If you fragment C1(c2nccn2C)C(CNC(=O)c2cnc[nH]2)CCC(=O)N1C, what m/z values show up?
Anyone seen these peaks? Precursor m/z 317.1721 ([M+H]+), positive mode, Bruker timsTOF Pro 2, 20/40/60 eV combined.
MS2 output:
mz;height
95.0244;144
95.0609;68
96.0814;224
121.0766;127
124.0761;499
133.0766;209
135.0922;120
147.0923;68
163.0872;320
175.0875;95
194.1297;546
206.1294;256
286.1306;176
317.1729;1000
